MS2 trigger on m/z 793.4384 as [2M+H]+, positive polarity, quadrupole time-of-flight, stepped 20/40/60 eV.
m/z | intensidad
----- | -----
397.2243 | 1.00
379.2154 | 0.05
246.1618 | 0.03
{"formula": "C22H28N4O3", "groups": "amide; alcohol; pyridine; piperidine", "smiles": "Cc1ccncc1CC(=O)NCC1(O)CCN(C(=O)Cc2cnccc2C)CC1", "name": "N-({4-hydroxy-1-[2-(4-methylpyridin-3-yl)acetyl]piperidin-4-yl}methyl)-2-(4-methylpyridin-3-yl)acetamide"}
